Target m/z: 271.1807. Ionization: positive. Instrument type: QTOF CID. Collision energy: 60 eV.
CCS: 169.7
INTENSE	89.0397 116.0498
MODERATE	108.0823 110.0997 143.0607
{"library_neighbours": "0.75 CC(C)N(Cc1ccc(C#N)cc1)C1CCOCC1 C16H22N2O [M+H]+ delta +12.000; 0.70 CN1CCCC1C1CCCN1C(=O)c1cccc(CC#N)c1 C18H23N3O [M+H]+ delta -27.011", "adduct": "[M+H-H2O]+", "candidate_formulas": "C17H24N2O2 (+0.7 ppm), C12H25ClN6 (+3.7 ppm), C15H23F3N2 (+9.2 ppm); 10 CHNOPSFCl formulas within 10 ppm", "formula": "C17H24N2O2", "rdbe": "7", "smiles": "O(CC)C1CC(O)(CNCc2ccc(C#N)cc2)C1(C)C"}
